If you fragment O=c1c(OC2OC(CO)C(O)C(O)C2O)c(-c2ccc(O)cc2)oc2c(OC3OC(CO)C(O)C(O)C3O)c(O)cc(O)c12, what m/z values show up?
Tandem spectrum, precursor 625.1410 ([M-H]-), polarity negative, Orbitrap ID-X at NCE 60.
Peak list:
271.0240 100 C14H7O6-
299.0190 98 C15H7O7-
300.0267 42 C15H8O7-
255.0291 42 C14H7O5-
272.0318 14 C14H8O6-
243.0290 8
301.0345 6 C15H9O7-
165.9899 4
199.0393 4
215.0342 3
227.0342 3
139.0031 3
